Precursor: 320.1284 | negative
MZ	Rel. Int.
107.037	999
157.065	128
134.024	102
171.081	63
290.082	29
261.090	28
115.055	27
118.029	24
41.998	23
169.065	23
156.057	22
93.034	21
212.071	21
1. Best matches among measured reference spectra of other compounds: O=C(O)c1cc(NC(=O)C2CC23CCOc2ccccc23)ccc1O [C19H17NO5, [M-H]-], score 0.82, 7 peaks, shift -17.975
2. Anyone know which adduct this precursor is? [M-H]-
3. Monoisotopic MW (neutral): 321.1365
4. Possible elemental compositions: C7H22Cl2FN9 (-0.8 ppm), C15H28ClNS2 (+1.6 ppm), C20H19NO3 (-2.5 ppm), C9H21F2N3O7 (+2.9 ppm); 20 CHNOPSFCl formulas within 5 ppm
5. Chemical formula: C20H19NO3
6. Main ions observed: 157.065 C11H9O-; 134.024 C7H4NO2-; 107.037 C6H5NO-
7. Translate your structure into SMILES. C(=O)(Nc1ccc(OC)cc1)c1cc(-c2ccccc2)oc1CC
8. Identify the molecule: 2-ethyl-N-(4-methoxyphenyl)-5-phenyl-3-furamide
9. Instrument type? Orbitrap ID-X
10. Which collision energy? NCE 60%
